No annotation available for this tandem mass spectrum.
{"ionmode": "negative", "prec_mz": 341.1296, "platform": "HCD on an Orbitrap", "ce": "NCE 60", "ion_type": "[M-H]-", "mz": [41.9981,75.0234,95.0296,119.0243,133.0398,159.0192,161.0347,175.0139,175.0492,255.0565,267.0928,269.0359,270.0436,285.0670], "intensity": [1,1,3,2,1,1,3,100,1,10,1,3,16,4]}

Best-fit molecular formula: C19H19FN2O3. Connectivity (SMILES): c1ccc(F)cc1C(=O)Nc1ccc2c(c1)OCC(C)(C)C(=O)N2C.
